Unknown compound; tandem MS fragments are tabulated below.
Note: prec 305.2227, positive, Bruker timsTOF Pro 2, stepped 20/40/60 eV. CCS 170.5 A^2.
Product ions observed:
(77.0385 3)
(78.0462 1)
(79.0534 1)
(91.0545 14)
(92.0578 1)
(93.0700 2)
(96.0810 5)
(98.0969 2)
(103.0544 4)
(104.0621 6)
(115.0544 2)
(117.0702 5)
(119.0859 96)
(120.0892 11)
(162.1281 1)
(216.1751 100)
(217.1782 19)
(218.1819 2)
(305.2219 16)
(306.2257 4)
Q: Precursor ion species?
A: [M+H]+
Q: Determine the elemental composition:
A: C18H28N2O2
Q: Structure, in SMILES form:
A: CCc1cccc(CN2CCCC(N(C)CC(=O)O)CC2)c1
